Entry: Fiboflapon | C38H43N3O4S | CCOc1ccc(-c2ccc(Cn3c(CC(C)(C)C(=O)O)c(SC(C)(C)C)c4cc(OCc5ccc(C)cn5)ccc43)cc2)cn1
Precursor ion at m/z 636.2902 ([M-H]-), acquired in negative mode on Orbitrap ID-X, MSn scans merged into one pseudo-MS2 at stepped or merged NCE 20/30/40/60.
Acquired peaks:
> 30 %: 231.0718, 337.1365 [C20H21N2OS-], 429.1626 [C26H25N2O2S-], 636.2883 [C38H42N3O4S-] | 5–30 %: 89.0428 [C4H9S-], 184.0764, 216.0484, 217.0561, 357.0693, 372.0930, 399.1163, 400.1247, 401.1324, 407.1400, 427.1476 [C26H23N2O2S-], 455.1418 [C27H23N2O3S-], 530.2220, 546.1829, 561.2065, 618.2779 [C38H40N3O3S-]
